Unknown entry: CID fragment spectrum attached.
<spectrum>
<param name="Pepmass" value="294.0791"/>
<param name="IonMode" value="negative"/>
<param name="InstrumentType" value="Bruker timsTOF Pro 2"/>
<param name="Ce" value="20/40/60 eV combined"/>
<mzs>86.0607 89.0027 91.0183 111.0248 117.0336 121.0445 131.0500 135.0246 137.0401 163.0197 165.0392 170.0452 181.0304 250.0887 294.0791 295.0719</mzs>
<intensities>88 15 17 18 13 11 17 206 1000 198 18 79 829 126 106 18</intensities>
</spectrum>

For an [M-H]- ion, the uncharged species has mass 294.0791 + 1.0073 = 295.0864 Da.
Q: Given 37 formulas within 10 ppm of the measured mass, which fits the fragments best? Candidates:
C8H18N5O3PS -1.4 ppm, 99%
C14H14FNO5 +2.6 ppm, 99%
C10H13N7O2S +4.2 ppm, 99%
While C14H14FNO5 and C10H13N7O2S explain an equal share of the peaks, the assignment goes to C14H14FNO5 (+2.6 ppm, RDBE 8).
The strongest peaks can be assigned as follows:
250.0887 C13H13FNO3-, loss of carbon dioxide (CO2)
170.0452 C7H8NO4-, loss of C7H5FO
163.0197 C9H4FO2-, loss of C5H9NO3
135.0246 C8H4FO-, loss of C6H9NO4
86.0607 C4H8NO-, loss of C10H5FO4
Pieces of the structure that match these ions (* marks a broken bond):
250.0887 *C1COCCN1C(=O)C1Cc2cc(F)ccc2O1
170.0452 *C(*)C(=O)N1CCOCC1C(=O)O
163.0197 *C(=O)C1Cc2cc(F)ccc2O1
135.0246 *C1Cc2cc(F)ccc2O1
So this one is 4-(5-fluoro-2,3-dihydro-1-benzofuran-2-carbonyl)morpholine-3-carboxylic acid, C14H14FNO5, with SMILES O=C(O)C1COCCN1C(=O)C1Cc2cc(F)ccc2O1.
